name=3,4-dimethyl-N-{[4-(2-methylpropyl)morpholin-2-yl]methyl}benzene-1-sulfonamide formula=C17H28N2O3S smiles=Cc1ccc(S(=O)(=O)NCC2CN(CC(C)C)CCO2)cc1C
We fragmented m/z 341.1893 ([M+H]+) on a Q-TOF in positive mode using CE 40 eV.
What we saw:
<pre>
MZ = 74.0606 | height = 0.05 | assignment = C3H8NO+
MZ = 79.0548 | height = 0.06 | assignment = C6H7+
MZ = 88.0764 | height = 0.10 | assignment = C4H10NO+
MZ = 100.0762 | height = 0.40 | assignment = C5H10NO+
MZ = 103.0546 | height = 0.05 | assignment = C8H7+
MZ = 105.0704 | height = 1.00 | assignment = C8H9+
MZ = 112.0763 | height = 0.07 | assignment = C6H10NO+
MZ = 129.1027 | height = 0.07 | assignment = C6H13N2O+
MZ = 130.1229 | height = 0.11 | assignment = C7H16NO+
MZ = 133.0763 | height = 0.05
MZ = 142.1231 | height = 0.08 | assignment = C8H16NO+
MZ = 144.1387 | height = 0.09 | assignment = C8H18NO+
MZ = 156.1387 | height = 0.33 | assignment = C9H18NO+
MZ = 169.0321 | height = 0.37 | assignment = C8H9O2S+
MZ = 285.1270 | height = 0.13 | assignment = C13H21N2O3S+
MZ = 341.1896 | height = 0.21 | assignment = C17H29N2O3S+
</pre>
